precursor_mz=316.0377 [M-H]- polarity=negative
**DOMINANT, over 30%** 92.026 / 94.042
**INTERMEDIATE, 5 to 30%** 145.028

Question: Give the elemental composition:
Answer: C12H10F3N3O2S
Question: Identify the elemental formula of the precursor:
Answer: C12H9F3N3O2S-
Question: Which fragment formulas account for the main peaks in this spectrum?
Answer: 145.028 C7H4F3-; 92.026 C4H2N3-
Question: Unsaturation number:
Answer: 8
Question: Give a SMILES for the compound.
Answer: O=S(=O)(Cc1ccccc1C(F)(F)F)Nc1cnccn1
Question: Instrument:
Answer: Bruker timsTOF Pro 2
Question: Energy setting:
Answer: 60 eV
Question: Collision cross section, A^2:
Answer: 161.2
